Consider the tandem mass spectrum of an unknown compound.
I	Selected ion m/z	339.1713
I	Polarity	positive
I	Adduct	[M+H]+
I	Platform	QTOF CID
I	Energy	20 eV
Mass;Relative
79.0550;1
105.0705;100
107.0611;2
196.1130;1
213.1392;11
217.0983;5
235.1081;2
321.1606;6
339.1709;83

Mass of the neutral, [M+H]+ basis: 339.1713 - 1.0073 = 338.1640 Da
Against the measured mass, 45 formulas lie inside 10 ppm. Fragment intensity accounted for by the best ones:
C13H22N8OS +0.9 ppm, 100%
C20H22N2O3 +2.9 ppm, 100%
C10H20F2N8O3 +4.1 ppm, 100%
Tie-break: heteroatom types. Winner C20H22N2O3 (+2.9 ppm, RDBE 11); runner-up C13H22N8OS needs more element kinds.
Here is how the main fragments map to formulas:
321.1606 C20H21N2O2+, loss of water (H2O)
217.0983 C12H13N2O2+, loss of C8H10O
213.1392 C14H17N2+, loss of C6H6O3
105.0705 C8H9+, loss of C12H14N2O3
Identified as Cc1ccccc1CN(Cc1ccccn1)C(=O)C1CC(C(=O)O)C1 (molecular formula C20H22N2O3).
